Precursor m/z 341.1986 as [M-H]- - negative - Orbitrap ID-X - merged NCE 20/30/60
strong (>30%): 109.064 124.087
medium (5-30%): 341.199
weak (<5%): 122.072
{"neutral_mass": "342.2056", "candidate_formulas": "C19H26N4O2 (+0.9 ppm), C9H24F2N10O2 (+2.0 ppm), C19H34OS2 (+2.2 ppm); 18 CHNOPSFCl formulas within 5 ppm", "formula": "C19H26N4O2", "precursor_ion": "C19H25N4O2-", "rdbe": "9", "smiles": "CCc1cc(NC(=O)N2CCCC2Cc2cccc(OC)c2)n(C)n1"}
